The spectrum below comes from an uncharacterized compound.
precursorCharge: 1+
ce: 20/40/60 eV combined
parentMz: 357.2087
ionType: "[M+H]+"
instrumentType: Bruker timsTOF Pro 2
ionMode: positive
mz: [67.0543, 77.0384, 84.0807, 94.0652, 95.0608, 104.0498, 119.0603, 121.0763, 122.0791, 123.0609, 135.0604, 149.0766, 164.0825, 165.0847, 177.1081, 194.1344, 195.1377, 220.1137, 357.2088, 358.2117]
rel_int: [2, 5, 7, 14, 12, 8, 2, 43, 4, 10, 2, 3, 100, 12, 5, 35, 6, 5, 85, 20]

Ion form [M+H]+; neutral M computed as 357.2087 - 1.0073 = 356.2014.
10 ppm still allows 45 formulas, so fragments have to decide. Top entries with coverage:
C20H25FN4O +0.5 ppm, 86%
C17H26F2N4O2 -2.7 ppm, 87%
C12H24N10O3 -5.2 ppm, 70%
C15H28N6O2S +5.6 ppm, 77%
C17H29FN4OS -8.9 ppm, 86%
Explained-intensity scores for C20H25FN4O and C17H26F2N4O2 are indistinguishable; the molecular formula is C20H25FN4O (+0.5 ppm, RDBE 10).
Fragment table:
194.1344 C12H17FN+, loss of C8H9N3O
164.0825 C8H10N3O+, loss of C12H16FN
123.0609 C8H8F+, loss of C12H18N4O
121.0763 C7H9N2+, loss of C13H17FN2O
104.0498 C7H6N+, loss of C13H20FN3O
95.0608 C5H7N2+, loss of C15H19FN2O
94.0652 C6H8N+, loss of C14H18FN3O
Fragments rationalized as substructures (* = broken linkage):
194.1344 *N1CCC(c2ccc(F)cc2C)CC1
164.0825 *C(=O)NC1CCc2[nH]cnc2C1
123.0609 *C(*)c1ccc(F)cc1C
121.0763 *C1CCc2[nH]cnc2C1
Identity: 4-(4-fluoro-2-methylphenyl)-N-(4,5,6,7-tetrahydro-1H-1,3-benzodiazol-5-yl)piperidine-1-carboxamide, C20H25FN4O, structure Cc1cc(F)ccc1C1CCN(C(=O)NC2CCc3[nH]cnc3C2)CC1.
